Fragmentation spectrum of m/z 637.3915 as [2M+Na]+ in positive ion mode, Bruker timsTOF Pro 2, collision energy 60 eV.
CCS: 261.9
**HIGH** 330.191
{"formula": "C15H25N5O2"}
